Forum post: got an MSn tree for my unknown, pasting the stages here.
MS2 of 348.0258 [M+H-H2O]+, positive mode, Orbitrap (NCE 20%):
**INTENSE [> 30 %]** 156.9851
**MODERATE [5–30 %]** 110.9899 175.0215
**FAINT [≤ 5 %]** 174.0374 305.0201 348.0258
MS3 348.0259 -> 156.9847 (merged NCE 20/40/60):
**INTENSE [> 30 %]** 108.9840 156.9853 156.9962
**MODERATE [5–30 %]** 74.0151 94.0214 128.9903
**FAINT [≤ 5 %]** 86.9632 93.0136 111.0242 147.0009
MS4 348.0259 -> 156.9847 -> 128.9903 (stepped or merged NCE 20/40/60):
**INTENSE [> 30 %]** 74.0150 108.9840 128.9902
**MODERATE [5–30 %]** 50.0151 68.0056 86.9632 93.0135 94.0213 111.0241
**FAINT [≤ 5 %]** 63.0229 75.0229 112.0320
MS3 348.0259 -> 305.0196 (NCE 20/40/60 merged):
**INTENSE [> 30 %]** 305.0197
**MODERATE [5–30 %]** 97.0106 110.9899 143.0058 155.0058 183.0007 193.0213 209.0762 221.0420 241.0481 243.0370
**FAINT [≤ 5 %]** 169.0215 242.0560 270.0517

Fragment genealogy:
C17H12ClFNO2S+ -(C10H9NOS)-> C7H3ClFO+ -(CO)-> C6H3ClF+
C17H12ClFNO2S+ -(CHNO)-> C16H11ClFOS+
Based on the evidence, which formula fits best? C17H13ClFNO3S. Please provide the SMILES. O=C(NCC(O)c1ccc(-c2ccsc2)o1)c1c(F)cccc1Cl.
